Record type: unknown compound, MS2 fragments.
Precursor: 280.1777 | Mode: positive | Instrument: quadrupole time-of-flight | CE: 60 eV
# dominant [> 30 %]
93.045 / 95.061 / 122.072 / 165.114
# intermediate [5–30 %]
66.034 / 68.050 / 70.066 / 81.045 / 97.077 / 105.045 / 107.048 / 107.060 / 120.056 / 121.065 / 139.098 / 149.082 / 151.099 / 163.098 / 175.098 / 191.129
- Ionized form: [M+H]+
- Give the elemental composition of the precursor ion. C13H22N5O2+
- Fragment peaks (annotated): 165.114 C8H13N4+; 122.072 C6H8N3+; 93.045 C5H5N2+
- Which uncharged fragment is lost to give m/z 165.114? C5H9NO2
- Candidate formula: C13H21N5O2
- Structure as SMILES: CC(C(=O)O)N1CCN(c2ccnc(N(C)C)n2)CC1
